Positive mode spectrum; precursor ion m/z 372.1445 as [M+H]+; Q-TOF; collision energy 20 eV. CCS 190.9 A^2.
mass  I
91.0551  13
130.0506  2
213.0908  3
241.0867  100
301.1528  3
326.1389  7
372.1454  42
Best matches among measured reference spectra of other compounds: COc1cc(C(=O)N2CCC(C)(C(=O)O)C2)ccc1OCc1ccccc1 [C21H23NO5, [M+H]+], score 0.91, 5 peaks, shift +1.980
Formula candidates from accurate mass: C20H21NO6 (+0.9 ppm), C10H19F2N7O6 (+2.0 ppm), C16H25F4NS2 (+2.1 ppm); 80 CHNOPSFCl formulas within 10 ppm
Elemental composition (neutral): C20H21NO6
Main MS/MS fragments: 326.1389 C19H20NO4+; 241.0867 C15H13O3+; 91.0551 C7H7+
Neutral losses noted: CH2O2 (formic acid (or H2O + CO)) to 326.1389
Motif-indicating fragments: 91.0551 = benzyl/tropylium
Unsaturation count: 11
What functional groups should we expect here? carboxylic acid, amide, methoxy, benzene ring, morpholine
What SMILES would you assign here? C1(C(=O)O)CN(C(=O)c2ccc(OCc3ccccc3)c(OC)c2)CCO1
